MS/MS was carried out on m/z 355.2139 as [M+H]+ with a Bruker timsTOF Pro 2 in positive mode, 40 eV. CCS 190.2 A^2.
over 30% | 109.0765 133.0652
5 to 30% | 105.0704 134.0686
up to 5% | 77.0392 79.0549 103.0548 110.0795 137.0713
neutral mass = 354.2056
precursor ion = C20H27N4O2+
fragments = 133.0652 C9H9O+; 109.0765 C6H9N2+; 105.0704 C8H9+; 103.0548 C8H7+; 79.0549 C6H7+
formula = C20H26N4O2
rdbe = 10
groups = amide; benzene ring; piperazine; pyrazole
smiles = CCc1ccc(C(=O)N2CCN(C(=O)Cc3c(C)n[nH]c3C)CC2)cc1
